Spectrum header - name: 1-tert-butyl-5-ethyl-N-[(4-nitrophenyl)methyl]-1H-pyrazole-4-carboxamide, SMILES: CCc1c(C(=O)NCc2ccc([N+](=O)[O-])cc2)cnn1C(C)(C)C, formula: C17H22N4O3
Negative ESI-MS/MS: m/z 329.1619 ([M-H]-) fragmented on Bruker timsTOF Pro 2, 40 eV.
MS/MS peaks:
tall [>30%]: [95.062 [C5H7N2-]]
medium [5-30%]: [273.100 [C13H13N4O3-]	256.073 [C13H10N3O3-]	243.052 [C11H7N4O3-]	177.031 [C8H5N2O3-]	151.124 [C9H15N2-]	150.043 [C7H6N2O2-]	135.093 [C8H11N2-]	122.049 [C6H6N2O-]	122.025 [C6H4NO2-]	120.045 [C7H6NO-]	93.046 [C5H5N2-]]
Ion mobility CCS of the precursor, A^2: 186.8
